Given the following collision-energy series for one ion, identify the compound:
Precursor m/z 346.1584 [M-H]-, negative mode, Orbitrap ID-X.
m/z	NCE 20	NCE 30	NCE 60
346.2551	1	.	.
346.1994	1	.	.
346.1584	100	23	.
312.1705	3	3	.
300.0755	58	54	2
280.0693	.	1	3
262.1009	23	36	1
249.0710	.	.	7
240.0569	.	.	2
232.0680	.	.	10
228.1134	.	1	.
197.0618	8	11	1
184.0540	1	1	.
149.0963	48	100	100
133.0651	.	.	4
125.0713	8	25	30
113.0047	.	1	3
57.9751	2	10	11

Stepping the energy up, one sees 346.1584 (C18H24N3O2S-) lose its lead to 149.0963 (C10H13O-).
fragments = 262.1009 C13H16N3OS-; 149.0963 C10H13O-
formula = C18H25N3O2S
smiles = CCCCC(=O)Nc1nnc(COc2ccc(C(C)(C)C)cc2)s1
